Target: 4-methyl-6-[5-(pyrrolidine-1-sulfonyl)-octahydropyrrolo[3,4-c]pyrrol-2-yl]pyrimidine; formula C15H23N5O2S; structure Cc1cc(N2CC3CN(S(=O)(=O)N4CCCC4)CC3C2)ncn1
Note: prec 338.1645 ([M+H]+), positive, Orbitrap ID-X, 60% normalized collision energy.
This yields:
(44.050, 75) (95.060, 30) (122.071, 43) (123.079, 73) (134.071, 27) (135.079, 105) (136.087, 63) (160.087, 637) (161.095, 39) (162.103, 1000) (174.103, 43) (176.118, 49) (177.126, 180) (203.129, 228) (204.137, 36) (338.165, 131)
